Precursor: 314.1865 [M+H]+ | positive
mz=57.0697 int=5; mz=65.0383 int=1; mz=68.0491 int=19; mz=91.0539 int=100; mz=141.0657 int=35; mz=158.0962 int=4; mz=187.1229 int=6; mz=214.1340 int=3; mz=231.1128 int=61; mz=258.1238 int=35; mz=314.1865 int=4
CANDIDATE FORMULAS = C9H25FN7O2P (+0.3 ppm), C10H25ClFN7O (-0.3 ppm), C18H23N3O2 (+0.6 ppm), C13H26F3N3S (-2.3 ppm), C15H24FN3O3 (-3.0 ppm); 13 CHNOPSFCl formulas within 5 ppm
FORMULA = C18H23N3O2
SMILES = CC(C)(C)OC(=O)N1CC2CC1C(C#N)N2Cc1ccccc1
INSTRUMENT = Orbitrap ID-X
COLLISION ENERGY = NCE 15/20/60 merged
